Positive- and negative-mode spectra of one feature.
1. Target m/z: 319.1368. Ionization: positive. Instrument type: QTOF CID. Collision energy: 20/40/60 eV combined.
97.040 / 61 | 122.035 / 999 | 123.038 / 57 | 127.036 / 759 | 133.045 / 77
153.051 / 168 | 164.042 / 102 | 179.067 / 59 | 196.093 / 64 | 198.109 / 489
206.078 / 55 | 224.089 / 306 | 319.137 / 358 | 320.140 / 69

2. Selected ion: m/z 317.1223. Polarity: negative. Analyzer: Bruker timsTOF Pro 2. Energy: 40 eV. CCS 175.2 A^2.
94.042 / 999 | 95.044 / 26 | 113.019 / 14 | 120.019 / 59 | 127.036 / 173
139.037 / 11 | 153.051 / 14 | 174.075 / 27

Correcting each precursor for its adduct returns 318.1295 from 319.1368 as [M+H]+, 318.1296 from 317.1223 as [M-H]-.
formula: C16H16F2N4O
fragments: from the [M-H]- precursor, 127.036 C7H5F2-; 120.019 C5H2N3O-
smiles: c1nnccc1NC(=O)N1CCCC(c2ccc(F)c(F)c2)C1
